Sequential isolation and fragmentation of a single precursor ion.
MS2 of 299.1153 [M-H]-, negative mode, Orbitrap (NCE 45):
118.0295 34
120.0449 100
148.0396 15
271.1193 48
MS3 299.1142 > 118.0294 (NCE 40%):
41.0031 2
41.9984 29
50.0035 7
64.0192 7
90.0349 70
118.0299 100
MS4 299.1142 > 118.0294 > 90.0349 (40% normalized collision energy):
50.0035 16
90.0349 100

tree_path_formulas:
C15H15N4O3- -(C8H11N3O2)-> C7H4NO- -(CO)-> C6H4N-
1. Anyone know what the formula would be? C15H16N4O3
2. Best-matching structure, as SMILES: CC(C)n1cc(NC(=O)c2ccc3c(c2)NC(=O)CO3)cn1
